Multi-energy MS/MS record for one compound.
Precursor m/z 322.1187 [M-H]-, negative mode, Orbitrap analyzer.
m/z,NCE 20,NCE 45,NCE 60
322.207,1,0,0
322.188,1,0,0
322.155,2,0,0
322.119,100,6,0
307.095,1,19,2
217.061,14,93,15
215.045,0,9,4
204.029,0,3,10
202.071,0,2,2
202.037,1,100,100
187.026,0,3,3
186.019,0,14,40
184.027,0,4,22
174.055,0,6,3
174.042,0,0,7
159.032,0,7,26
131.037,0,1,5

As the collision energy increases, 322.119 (C18H16N3O3-) gives way to 202.037 (C10H6N2O3-) as the dominant ion.
formula: C18H17N3O3
smiles: COc1ccc2c(=O)c(C(=O)NCCc3ccccn3)c[nH]c2c1
